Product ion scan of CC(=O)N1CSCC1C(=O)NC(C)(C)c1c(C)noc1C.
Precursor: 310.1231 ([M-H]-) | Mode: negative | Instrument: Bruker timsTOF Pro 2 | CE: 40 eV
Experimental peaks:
84.0459:22[C4H6NO-] 85.0411:100[C3H5N2O-] 102.0020:31[C3H4NOS-] 123.0572:4[C6H7N2O-] 127.0516:91[C5H7N2O2-] 131.0275:3[C4H7N2OS-] 222.1240:24[C11H16N3O2-] 222.1312:5 239.0822:6 239.0868:5[C11H15N2O2S-] 240.0857:4
Ion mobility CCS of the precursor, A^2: 169.3
